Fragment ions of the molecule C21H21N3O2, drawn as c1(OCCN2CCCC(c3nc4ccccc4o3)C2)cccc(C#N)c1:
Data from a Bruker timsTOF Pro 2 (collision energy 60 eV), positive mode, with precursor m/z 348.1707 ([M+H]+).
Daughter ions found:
| m/z | INTENSITY | label |
| ---: | ---: | ---: |
| 146.061 | 100 | C9H8NO+ |
| 118.066 | 58 | C8H8N+ |
| 91.055 | 42 | C7H7+ |
| 116.051 | 31 | C8H6N+ |
| 120.046 | 31 | C7H6NO+ |
| 102.035 | 31 | C7H4N+ |
| 132.045 | 29 | C8H6NO+ |
| 133.053 | 28 | C8H7NO+ |
| 189.103 | 25 | C11H13N2O+ |
| 82.065 | 23 | C5H8N+ |
| 117.058 | 20 | C8H7N+ |
| 172.076 | 19 | C11H10NO+ |
| 128.051 | 17 | C9H6N+ |
| 110.097 | 16 | C7H12N+ |
| 83.073 | 16 | C5H9N+ |
| 68.050 | 14 | C4H6N+ |
| 170.060 | 14 | C11H8NO+ |
| 103.055 | 14 | C8H7+ |
| 159.068 | 13 | C10H9NO+ |
